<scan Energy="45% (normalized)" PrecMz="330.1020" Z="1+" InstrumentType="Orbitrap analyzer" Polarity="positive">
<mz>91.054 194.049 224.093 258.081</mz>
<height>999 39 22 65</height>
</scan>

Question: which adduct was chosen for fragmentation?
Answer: [M+H]+
Question: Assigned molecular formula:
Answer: C15H15N5O2S
Question: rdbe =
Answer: 11
Question: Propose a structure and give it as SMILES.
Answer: CC(Sc1nc2c(N)ncnc2n1Cc1ccccc1)C(=O)O
